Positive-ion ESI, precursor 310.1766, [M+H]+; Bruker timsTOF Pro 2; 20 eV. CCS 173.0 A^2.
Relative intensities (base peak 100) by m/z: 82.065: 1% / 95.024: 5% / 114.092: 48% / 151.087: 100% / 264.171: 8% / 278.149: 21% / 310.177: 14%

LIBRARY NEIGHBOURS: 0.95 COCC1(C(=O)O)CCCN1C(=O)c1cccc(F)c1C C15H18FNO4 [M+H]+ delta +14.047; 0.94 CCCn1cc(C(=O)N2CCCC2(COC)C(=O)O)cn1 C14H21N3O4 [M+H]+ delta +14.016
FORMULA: C15H23N3O4
FRAGMENTS: 278.149 C14H20N3O3+, 264.171 C14H22N3O2+, 151.087 C8H11N2O+, 114.092 C6H12NO+, 95.024 C4H3N2O+
GROUPS: carboxylic acid, amide, methoxy, pyrrolidine, pyrazole
SMILES: COCC1(C(=O)O)CCCN1C(=O)c1cnn(CC(C)C)c1
